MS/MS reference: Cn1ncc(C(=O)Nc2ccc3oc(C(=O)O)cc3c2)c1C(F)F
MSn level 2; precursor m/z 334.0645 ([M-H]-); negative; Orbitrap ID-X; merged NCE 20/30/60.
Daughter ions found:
[41.9981,5] = CNO-; [50.0031,4]; [64.0187,3] = C4H2N-; [65.0140,3]; [91.0296,3] = C5H3N2-; [114.0344,4] = C8H4N-; [131.0377,2] = C8H5NO-; [131.0423,7] = C5H5F2N2-; [132.0451,4] = C8H6NO-; [137.0352,7]; [142.0291,82] = C9H4NO-; [158.0243,6] = C9H4NO2-; [180.0322,7]; [222.0669,7] = C13H8N3O-; [250.0621,26] = C14H8N3O2-; [270.0688,7] = C14H9FN3O2-; [290.0751,100] = C14H10F2N3O2-; [294.0530,5]; [334.0661,18]
